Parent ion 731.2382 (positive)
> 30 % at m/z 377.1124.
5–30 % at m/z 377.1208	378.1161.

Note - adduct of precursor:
[2M+Na]+
Determine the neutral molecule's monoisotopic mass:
354.1249
Formula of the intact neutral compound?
C16H22N2O5S
Instrument:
Bruker timsTOF Pro 2
CE:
60 eV
Collision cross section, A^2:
242.3
